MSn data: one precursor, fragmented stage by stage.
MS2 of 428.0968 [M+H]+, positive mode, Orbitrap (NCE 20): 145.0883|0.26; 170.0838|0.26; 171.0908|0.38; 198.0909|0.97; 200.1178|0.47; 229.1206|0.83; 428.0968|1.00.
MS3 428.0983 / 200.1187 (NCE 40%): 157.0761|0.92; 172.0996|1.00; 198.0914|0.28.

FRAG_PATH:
C21H23BrN3O2+, minus C9H9BrO2 gives C12H14N3+
Q: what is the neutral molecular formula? C21H22BrN3O2
Proposed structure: C(=NNC(=O)COc1c(C)cc(Br)cc1C)c1c(C)n(C)c2ccccc12
Which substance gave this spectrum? 2-(4-bromo-2,6-dimethylphenoxy)-N'-[(E)-(1,2-dimethyl-1H-indol-3-yl)methylidene]acetohydrazide
